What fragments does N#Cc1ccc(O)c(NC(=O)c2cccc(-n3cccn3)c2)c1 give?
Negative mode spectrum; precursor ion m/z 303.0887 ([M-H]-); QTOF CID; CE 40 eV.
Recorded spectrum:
159.020 <100> = C8H3N2O2-
258.067 <15> = C16H8N3O-
143.025 <12> = C8H3N2O-
132.032 <4> = C7H4N2O-
303.088 <2> = C17H11N4O2-
